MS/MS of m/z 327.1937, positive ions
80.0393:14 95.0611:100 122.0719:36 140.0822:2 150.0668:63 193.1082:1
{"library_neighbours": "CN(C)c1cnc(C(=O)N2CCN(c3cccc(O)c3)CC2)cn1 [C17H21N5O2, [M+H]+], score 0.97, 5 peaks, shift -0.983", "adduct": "[M+H]+", "candidate_formulas": "C9H24ClFN10 (+1.9 ppm), C17H22N6O (+2.8 ppm), C16H27ClN4O (-2.8 ppm), C13H27FN2O6 (+3.4 ppm), C12H28FN4O3P (-5.8 ppm); 32 CHNOPSFCl formulas within 10 ppm", "formula": "C17H22N6O", "fragments": "150.0668 C7H8N3O+; 122.0719 C6H8N3+; 95.0611 C5H7N2+", "groups": "amide, tertiary amine, pyridine, piperazine", "smiles": "CN(C)c1cnc(C(=O)N2CCN(Cc3ccncc3)CC2)cn1", "instrument": "Bruker timsTOF Pro 2", "collision_energy": "40 eV", "ccs": "183.8"}
